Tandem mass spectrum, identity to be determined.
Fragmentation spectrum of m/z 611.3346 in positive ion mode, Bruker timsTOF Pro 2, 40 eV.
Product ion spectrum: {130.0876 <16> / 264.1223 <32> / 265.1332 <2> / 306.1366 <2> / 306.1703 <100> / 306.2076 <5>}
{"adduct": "[2M+H]+", "formula": "C17H23NO4", "smiles": "CC(C)Oc1cccc(CC(=O)N2CCC(C(=O)O)CC2)c1"}
